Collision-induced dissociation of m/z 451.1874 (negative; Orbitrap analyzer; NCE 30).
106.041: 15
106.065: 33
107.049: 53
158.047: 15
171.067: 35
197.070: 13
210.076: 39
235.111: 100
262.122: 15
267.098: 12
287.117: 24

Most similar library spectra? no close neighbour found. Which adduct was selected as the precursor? [M-H]-. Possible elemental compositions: C19H33ClF4O5 (-1.3 ppm), C17H36Cl2F2N4OS (-1.8 ppm), C26H24N6O2 (-3.1 ppm), C22H35ClF2O3S (-3.7 ppm); 99 CHNOPSFCl formulas within 5 ppm. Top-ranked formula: C26H24N6O2. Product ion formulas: 287.117 C19H15N2O-; 267.098 C13H11N6O-; 262.122 C18H16NO-; 235.111 C17H15O-; 210.076 C11H8N5-; 107.049 C7H7O-; 106.065 C7H8N-. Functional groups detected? amide; benzene ring. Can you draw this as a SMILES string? c1(C2C(C(=O)Nc3ccccc3C)=C(C)Nc3nnnn32)ccccc1OCc1ccccc1.
